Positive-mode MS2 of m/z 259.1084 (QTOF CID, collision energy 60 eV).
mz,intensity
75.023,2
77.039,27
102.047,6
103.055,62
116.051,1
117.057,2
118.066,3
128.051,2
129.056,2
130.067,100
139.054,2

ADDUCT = [M+H]+
PRECURSOR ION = C14H15N2O3+
DIAGNOSTIC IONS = 130.067 = indolylmethyl (quinolinium); 77.039 = phenyl
FORMULA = C14H14N2O3
SMILES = O=C(O)C1CN(C(=O)Cc2c[nH]c3ccccc23)C1
